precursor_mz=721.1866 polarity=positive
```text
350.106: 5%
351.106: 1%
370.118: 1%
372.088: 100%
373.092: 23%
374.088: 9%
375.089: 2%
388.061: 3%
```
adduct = [2M+Na]+
formula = C17H19NO5S
fragments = 372.088 C17H19NNaO5S+
rdbe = 9
instrument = Bruker timsTOF Pro 2
collision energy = 20 eV
ccs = 265.7
